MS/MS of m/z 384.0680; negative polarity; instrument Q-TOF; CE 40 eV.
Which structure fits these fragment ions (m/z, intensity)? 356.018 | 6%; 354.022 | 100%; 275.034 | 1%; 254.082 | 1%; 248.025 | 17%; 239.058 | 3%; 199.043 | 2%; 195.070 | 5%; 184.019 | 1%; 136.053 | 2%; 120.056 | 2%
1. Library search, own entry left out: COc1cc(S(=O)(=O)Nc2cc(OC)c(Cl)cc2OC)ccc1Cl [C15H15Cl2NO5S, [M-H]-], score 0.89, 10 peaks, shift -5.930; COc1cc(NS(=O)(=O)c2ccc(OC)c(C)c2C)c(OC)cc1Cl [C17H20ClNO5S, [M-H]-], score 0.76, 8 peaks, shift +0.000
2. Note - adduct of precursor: [M-H]-
3. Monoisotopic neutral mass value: 385.0751
4. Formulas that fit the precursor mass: C17H20ClNO5S (+0.5 ppm), C8H20Cl2F2N7O2P (-2.2 ppm), C13H13F2N7O3S (-4.1 ppm), C11H20Cl2F3N3O4 (-7.8 ppm); 167 CHNOPSFCl formulas within 10 ppm
5. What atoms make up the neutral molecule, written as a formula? C17H20ClNO5S
6. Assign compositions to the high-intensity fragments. 354.022 C15H13ClNO5S-
7. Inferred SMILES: c1(Cl)cc(OC)c(NS(=O)(=O)c2ccc(OC)c(CC)c2)cc1OC
